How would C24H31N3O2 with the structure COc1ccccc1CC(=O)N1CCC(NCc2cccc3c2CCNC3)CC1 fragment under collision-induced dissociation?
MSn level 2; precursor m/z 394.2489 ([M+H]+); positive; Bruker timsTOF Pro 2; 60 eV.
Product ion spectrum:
m/e: 91.0548 115.0546 117.0702 121.0652 129.0697 144.0813
Int.: 23 51 100 3 3 2
assignment: [C7H7+] [C9H7+] [C9H9+] [C8H9O+] [C10H9+] [C10H10N+]
Collision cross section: 185.3
